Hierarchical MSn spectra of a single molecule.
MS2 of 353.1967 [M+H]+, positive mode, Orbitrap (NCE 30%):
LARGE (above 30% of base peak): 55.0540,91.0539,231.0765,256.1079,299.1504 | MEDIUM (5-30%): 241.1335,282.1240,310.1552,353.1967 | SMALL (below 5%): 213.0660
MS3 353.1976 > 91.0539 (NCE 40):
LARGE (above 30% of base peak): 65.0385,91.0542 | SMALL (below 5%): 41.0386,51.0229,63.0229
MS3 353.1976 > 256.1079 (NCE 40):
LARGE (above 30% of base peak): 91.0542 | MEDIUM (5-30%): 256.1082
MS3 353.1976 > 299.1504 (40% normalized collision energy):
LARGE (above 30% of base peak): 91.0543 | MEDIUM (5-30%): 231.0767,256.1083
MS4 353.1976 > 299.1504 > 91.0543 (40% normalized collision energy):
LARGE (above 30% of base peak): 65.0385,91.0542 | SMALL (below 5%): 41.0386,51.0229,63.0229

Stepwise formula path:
C20H25N4O2+ -(C13H18N4O2)-> C7H7+
C20H25N4O2+ -(C6H11N)-> C14H14N3O2+
C20H25N4O2+ -(C4H6)-> C16H19N4O2+ -(C9H12N4O2)-> C7H7+
FORMULA: C20H24N4O2
SMILES: C1CC1CN1CCN(C(=O)c2cnc(OCc3ccccc3)cn2)CC1
